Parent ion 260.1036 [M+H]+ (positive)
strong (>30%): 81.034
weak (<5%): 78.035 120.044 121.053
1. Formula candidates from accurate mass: C6H19ClN5O2P (-0.6 ppm), C13H13N3O3 (+2.4 ppm), C10H17ClF3NO (+4.8 ppm), C7H14N7O2P (+6.4 ppm); 21 CHNOPSFCl formulas within 10 ppm
2. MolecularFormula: C13H13N3O3
3. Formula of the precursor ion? C13H14N3O3+
4. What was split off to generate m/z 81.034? C8H9N3O2
5. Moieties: furan
6. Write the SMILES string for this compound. Cc1cc(-c2nnc(NCc3ccco3)o2)c(C)o1
7. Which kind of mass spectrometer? Bruker timsTOF Pro 2
8. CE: 60 eV
9. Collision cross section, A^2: 160.5
